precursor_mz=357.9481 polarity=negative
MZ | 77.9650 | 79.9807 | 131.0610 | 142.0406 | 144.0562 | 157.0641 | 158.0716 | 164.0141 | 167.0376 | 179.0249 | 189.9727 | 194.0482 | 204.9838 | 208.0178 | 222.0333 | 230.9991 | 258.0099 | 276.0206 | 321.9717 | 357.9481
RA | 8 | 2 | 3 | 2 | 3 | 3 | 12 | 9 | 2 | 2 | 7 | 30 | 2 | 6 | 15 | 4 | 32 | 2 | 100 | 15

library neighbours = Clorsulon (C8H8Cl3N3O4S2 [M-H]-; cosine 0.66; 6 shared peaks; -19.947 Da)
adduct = [M-H]-
candidate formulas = C9H4ClFN7O2PS (-1.0 ppm), C10H4Cl2FN7OS (-1.5 ppm), C7H10Cl2F2NO7P (+3.8 ppm), C9H11Cl2N3O4S2 (-4.0 ppm), C9H10ClNO8S2 (+4.8 ppm); 48 CHNOPSFCl formulas within 5 ppm
formula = C9H11Cl2N3O4S2
precursor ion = C9H10Cl2N3O4S2-
rdbe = 5
class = Benzothiadiazines
smiles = CN1C(CCl)Nc2cc(Cl)c(S(N)(=O)=O)cc2S1(=O)=O
name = methyclothiazide
instrument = Orbitrap ID-X
collision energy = NCE 20/30/60 merged
